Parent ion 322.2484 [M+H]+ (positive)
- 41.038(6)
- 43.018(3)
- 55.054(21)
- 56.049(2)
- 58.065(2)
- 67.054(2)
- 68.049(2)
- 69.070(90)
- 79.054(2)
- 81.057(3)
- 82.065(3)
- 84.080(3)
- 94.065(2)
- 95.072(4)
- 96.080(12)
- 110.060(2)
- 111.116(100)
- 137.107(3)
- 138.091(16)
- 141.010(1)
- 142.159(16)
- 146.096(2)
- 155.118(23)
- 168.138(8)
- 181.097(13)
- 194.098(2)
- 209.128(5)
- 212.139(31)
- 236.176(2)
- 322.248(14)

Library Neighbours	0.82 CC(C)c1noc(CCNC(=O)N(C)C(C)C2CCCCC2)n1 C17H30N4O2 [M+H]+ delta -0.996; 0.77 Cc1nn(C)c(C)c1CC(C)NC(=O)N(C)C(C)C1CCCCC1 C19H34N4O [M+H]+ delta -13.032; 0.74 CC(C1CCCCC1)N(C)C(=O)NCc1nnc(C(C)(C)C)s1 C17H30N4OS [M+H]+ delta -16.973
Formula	C18H31N3O2
Precursor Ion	C18H32N3O2+
Smiles	Cc1noc(C)c1C(C)CNC(=O)N(C)C1CCC(C)(C)CC1
Instrument	Orbitrap ID-X
Collision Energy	stepped or merged NCE 20/30/60
